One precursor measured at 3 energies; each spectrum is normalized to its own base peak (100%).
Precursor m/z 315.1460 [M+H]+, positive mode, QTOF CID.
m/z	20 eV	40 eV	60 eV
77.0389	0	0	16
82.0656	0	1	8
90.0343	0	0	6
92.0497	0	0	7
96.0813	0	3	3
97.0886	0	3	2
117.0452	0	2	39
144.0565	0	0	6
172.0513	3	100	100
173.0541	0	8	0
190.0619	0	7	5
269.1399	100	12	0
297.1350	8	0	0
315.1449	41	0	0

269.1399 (C15H17N4O+) is most intense at low collision energy but is overtaken by 172.0513 (C9H6N3O+) at high collision energy.
Question: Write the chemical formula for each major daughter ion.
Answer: 269.1399 C15H17N4O+, 172.0513 C9H6N3O+, 77.0389 C6H5+
Question: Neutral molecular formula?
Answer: C16H18N4O3
Question: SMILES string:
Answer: CC1(C(=O)O)CCCN(C(=O)c2ncn(-c3ccccc3)n2)C1
